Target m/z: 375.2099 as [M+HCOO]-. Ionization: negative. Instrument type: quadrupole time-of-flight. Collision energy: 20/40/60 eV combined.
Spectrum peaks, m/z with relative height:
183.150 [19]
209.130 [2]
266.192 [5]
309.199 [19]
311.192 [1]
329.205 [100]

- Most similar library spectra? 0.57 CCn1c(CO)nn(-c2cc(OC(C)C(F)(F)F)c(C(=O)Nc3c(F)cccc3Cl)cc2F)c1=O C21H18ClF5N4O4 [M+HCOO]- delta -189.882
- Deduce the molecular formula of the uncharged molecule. C17H28F2N2O2
- Candidate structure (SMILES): NC(=O)CN(CCC1CCCCC1)C(=O)C1CCCC(F)(F)C1
